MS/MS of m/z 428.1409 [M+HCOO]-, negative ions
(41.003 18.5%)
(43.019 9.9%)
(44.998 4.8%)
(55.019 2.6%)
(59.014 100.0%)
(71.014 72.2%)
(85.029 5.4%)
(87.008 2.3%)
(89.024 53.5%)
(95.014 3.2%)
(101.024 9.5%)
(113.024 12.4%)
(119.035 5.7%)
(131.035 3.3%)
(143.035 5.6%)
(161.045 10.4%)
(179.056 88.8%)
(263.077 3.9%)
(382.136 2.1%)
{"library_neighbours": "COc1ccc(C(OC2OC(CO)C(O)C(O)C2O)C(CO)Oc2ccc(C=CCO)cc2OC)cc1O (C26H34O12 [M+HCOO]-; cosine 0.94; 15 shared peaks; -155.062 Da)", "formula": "C14H25NO11", "diagnostic_ions": "113.024 = hexuronic-acid or hexose ring fragment, 59.014 = acetate or sugar cross-ring ion", "class": "Organic oxygen compounds > Organooxygen compounds", "name": "N-acetyllactosamine", "smiles": "CC(=O)NC1C(O)OC(CO)C(OC2OC(CO)C(O)C(O)C2O)C1O", "instrument": "Orbitrap ID-X, MSn scans merged into one pseudo-MS2", "collision_energy": "stepped or merged NCE 15/20/40/60"}
